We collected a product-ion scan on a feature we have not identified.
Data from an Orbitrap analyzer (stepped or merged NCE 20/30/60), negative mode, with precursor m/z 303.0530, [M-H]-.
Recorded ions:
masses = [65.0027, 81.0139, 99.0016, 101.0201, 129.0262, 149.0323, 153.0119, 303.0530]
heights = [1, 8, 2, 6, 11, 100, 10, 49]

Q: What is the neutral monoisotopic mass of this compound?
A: 304.0606
Q: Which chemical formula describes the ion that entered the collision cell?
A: C11H10F3N4OS-
Q: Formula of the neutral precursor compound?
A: C11H11F3N4OS
Q: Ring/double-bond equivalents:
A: 7
Q: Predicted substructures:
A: amide, pyrazole, thiazole, trifluoromethyl
Q: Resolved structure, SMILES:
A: Cc1cc(C(F)(F)F)nn1CCC(=O)Nc1nccs1
